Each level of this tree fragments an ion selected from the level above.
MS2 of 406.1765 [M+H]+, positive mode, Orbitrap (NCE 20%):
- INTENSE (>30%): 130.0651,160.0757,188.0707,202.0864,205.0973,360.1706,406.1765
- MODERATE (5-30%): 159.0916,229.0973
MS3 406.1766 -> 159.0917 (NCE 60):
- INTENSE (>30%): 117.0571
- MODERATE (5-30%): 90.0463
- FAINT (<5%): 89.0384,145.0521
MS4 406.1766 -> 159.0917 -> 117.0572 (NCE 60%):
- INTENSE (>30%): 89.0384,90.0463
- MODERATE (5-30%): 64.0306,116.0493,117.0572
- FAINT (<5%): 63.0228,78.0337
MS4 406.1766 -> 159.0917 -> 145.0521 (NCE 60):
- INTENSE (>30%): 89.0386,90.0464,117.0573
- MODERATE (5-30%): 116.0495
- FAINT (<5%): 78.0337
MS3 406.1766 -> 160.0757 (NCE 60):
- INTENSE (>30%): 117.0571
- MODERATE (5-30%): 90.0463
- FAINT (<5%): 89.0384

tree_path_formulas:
C23H24N3O4+ -(C13H13NO4)-> C10H11N2+ -(C2H4N)-> C8H7N+
C23H24N3O4+ -(C13H14N2O3)-> C10H10NO+
Top-ranked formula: C23H23N3O4. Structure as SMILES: COc1ccc2c(ccn2CCC(=O)NC(Cc2c[nH]c3ccccc23)C(=O)O)c1.
